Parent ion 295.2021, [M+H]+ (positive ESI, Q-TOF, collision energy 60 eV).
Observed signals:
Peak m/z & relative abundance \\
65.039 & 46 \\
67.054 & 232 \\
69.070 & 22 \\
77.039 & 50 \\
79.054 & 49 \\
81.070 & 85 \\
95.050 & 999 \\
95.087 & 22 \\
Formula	C16H26N2O3
Smiles	CC(NC(=O)NCC1CCOC1C(C)(C)C)c1ccco1
